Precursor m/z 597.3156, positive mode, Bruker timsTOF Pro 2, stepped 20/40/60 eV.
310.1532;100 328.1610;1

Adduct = [2M+Na]+
Neutral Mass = 287.1634
Formula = C16H21N3O2
Precursor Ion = C32H42N6NaO4+
Fragments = 310.1532 C16H21N3NaO2+
